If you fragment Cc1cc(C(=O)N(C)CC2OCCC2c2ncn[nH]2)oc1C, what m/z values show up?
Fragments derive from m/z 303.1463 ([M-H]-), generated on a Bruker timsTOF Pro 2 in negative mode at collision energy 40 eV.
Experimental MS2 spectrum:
95.0503;1000 C6H7O-
120.0568;527 C6H6N3-
152.0729;96 C8H10NO2-
135.0670;81 C6H7N4-
108.0565;49 C5H6N3-
181.1082;43 C8H13N4O-
107.0494;28 C7H7O-
